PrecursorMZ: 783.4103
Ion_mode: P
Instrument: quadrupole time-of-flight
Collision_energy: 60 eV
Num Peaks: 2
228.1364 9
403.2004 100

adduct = [2M+Na]+
neutral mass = 380.2100
formula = C23H28N2O3
smiles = Cc1cccc(CC2(O)CCN(C(=O)NCC3COc4ccccc43)CC2)c1
